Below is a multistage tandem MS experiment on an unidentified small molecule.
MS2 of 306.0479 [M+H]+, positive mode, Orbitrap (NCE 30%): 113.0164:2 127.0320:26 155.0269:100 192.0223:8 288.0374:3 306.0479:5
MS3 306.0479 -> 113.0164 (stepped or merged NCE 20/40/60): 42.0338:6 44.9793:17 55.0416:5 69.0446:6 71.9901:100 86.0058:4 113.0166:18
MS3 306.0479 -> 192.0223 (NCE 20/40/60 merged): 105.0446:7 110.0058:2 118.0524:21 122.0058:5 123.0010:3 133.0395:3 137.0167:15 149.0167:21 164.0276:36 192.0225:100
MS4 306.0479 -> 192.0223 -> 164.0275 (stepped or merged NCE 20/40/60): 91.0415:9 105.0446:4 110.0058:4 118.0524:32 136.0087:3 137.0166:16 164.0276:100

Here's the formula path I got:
C12H12N5OS2+ -(C8H7N3OS)-> C4H5N2S+
C12H12N5OS2+ -(C4H6N2S)-> C8H6N3OS+ -(CO)-> C7H6N3S+
{"formula": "C12H11N5OS2", "smiles": "Cn1ccnc1SCC(=O)Nc1cccc2nsnc12"}
